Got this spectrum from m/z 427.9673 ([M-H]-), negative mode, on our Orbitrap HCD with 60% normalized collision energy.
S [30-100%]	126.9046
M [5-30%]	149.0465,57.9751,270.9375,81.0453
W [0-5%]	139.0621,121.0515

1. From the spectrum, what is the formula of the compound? C13H12IN5O2S
2. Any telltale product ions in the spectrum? 126.9046 = iodide
3. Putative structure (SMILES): Cc1cc(C(=O)NNC(=S)NC(=O)c2ccccc2I)n[nH]1
